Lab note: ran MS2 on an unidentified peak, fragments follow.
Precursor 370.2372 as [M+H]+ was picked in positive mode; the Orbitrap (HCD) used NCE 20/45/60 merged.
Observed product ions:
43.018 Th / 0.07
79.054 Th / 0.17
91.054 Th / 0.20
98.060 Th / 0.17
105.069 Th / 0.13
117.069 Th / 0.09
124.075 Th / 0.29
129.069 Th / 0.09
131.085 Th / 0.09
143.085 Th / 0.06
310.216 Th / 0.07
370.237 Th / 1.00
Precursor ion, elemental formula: C23H32NO3+
m/z 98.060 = C5H8NO+
Which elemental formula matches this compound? C23H31NO3
Q: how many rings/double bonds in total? 9
What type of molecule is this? Steroid esters
Functional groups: ester, alkyne, steroid-type tetracycle
Molecular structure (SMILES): C#CC1(OC(C)=O)CCC2C3CCC4=CC(=NO)CCC4C3CCC21CC
What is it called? Norgestimate
